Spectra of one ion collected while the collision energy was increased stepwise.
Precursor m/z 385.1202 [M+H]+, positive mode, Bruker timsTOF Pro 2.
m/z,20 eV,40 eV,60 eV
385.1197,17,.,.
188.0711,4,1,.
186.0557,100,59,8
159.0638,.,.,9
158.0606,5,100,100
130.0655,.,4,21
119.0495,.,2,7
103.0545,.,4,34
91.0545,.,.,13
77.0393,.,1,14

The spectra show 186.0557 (C8H9FNO3+) as the strongest signal at low energy, with 158.0606 (C10H8NO+) taking its place at high energy.
{"fragments": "186.0557 C8H9FNO3+, 158.0606 C10H8NO+, 130.0655 C9H8N+, 103.0545 C8H7+, 91.0545 C7H7+", "formula": "C20H17FN2O5", "smiles": "COc1cc(OC)c(NC(=O)c2cc(-c3ccc4c(c3)CCO4)no2)cc1F", "name": "3-(2,3-dihydro-1-benzofuran-5-yl)-N-(5-fluoro-2,4-dimethoxyphenyl)-1,2-oxazole-5-carboxamide"}
